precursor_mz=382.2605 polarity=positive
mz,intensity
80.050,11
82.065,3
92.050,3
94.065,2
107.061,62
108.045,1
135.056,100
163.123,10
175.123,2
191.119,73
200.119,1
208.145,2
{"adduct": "[M+H]+", "formula": "C22H31N5O", "precursor_ion": "C22H32N5O+", "fragments": "191.119 C11H15N2O+; 163.123 C10H15N2+; 135.056 C7H7N2O+; 107.061 C6H7N2+; 92.050 C6H6N+; 80.050 C5H6N+", "name": "1-(butan-2-yl)-5-cyclopropyl-N-{1-[(pyridin-3-yl)methyl]piperidin-4-yl}-1H-pyrazole-4-carboxamide", "smiles": "CCC(C)n1ncc(C(=O)NC2CCN(Cc3cccnc3)CC2)c1C1CC1", "instrument": "Bruker timsTOF Pro 2", "collision_energy": "40 eV", "ccs": "199.0"}
